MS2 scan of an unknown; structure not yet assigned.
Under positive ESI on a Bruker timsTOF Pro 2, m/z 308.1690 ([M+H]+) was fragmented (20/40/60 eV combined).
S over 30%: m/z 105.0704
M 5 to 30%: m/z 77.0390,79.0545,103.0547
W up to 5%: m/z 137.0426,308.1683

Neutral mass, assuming [M+H]+: 308.1690 - 1.0073 = 307.1617 Da.
Considering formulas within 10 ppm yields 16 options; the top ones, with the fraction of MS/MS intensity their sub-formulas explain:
C15H19F2N5 +2.8 ppm, 97%
C17H25NO2S +3.7 ppm, 100%
C12H23F2N5S -8.1 ppm, 95%
C14H21N5O3 -8.8 ppm, 97%
Note: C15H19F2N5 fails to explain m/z 137.0426, but C17H25NO2S accounts for it as C8H9S+.
best_formula=C17H25NO2S ppm_error=+3.7 rdbe=6
Given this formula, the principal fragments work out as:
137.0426 C8H9S+, loss of C9H17NO2
105.0704 C8H9+, loss of C9H17NO2S
103.0547 C8H7+, loss of C9H19NO2S
79.0545 C6H7+, loss of C11H19NO2S
77.0390 C6H5+, loss of C11H21NO2S; phenyl
Cleaved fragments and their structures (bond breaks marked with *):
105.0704 *Cc1ccccc1C
103.0547 *Cc1ccccc1C
79.0545 *c1ccccc1*
77.0390 *c1ccccc1*
This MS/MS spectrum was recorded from Cc1ccccc1CS(=O)C(C)C(=O)NC1CCCCC1, which has the formula C17H25NO2S.
